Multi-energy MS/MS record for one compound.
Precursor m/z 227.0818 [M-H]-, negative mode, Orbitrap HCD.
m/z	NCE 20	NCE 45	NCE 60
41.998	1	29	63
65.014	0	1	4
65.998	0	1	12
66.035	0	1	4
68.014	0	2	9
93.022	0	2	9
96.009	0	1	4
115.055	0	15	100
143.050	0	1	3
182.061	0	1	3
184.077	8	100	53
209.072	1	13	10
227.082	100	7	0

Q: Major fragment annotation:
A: 209.072 C13H9N2O-; 184.077 C12H10NO-; 41.998 CNO-
Q: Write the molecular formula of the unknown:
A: C13H12N2O2
Q: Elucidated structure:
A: NC(=O)c1c[nH]c(Cc2ccccc2)cc1=O
Q: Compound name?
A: Aspernigrin A
Q: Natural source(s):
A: Aspergillus niger
